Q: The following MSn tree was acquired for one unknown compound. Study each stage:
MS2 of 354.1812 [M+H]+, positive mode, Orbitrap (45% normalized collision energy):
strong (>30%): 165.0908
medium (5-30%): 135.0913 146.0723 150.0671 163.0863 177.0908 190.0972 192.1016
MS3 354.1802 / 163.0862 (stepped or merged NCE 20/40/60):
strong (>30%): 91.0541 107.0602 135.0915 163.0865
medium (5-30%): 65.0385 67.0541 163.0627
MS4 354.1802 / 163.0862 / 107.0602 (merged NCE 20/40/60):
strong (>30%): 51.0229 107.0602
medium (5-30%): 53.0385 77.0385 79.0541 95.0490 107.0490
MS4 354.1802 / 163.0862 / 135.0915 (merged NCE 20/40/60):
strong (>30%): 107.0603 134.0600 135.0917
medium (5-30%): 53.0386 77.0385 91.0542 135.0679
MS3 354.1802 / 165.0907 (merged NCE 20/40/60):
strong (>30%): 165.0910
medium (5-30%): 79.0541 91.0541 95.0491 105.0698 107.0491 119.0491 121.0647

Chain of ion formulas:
C20H24N3O3+, minus C11H13NO2 gives C9H11N2O+, minus C3H4O gives C6H7N2+
C20H24N3O3+, minus C11H13NO2 gives C9H11N2O+, minus CO gives C8H11N2+
C20H24N3O3+, minus C10H11N3O gives C10H13O2+
Write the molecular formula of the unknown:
C20H23N3O3
Canonical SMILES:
COc1cc2c(cc1OC)CN(C(=O)c1cc3c(nn1)CCCC3)CC2
